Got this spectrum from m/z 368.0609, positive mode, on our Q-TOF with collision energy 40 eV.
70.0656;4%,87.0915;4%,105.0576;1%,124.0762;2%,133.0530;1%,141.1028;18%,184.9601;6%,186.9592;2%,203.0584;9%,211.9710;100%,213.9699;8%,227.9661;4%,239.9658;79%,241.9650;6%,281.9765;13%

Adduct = [M+H]+
Formula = C15H18BrN3O3
Rdbe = 8
Groups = amide, lactam, primary amine, benzene ring, pyrrolidine, aryl bromide
Smiles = NC1CCN(C(=O)CCN2C(=O)COc3cc(Br)ccc32)C1
